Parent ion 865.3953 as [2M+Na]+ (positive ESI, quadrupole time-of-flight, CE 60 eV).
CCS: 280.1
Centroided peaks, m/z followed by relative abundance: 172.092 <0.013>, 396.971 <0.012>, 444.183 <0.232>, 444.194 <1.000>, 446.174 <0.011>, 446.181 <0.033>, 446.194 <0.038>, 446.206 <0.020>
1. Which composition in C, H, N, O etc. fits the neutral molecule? C21H31N3O4S
2. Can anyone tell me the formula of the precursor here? C42H62N6NaO8S2+
3. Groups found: amide; lactam; sulfonamide; benzene ring; piperidine
4. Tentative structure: CCCS(=O)(=O)N1CCC(NC(=O)C2CC(=O)N(c3ccccc3CC)C2)CC1
